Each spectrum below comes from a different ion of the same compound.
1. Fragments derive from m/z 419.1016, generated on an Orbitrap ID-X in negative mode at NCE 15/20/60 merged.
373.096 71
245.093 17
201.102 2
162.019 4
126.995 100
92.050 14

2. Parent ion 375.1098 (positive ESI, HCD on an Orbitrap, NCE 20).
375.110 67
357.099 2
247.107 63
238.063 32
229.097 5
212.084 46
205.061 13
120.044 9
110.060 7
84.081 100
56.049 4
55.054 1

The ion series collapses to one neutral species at 374.1034 from 419.1016 as [M+HCOO]-; 374.1025 from 375.1098 as [M+H]+.
Suggest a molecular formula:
C19H19ClN2O4
Peak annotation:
from the [M+H]+ precursor, 247.107 C13H15N2O3+, 238.063 C12H13ClNO2+, 212.084 C11H15ClNO+, 205.061 C10H9N2O3+, 84.081 C5H10N+
Proposed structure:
O=C(O)c1cccc(NC(=O)N2CCC(Oc3ccccc3Cl)CC2)c1
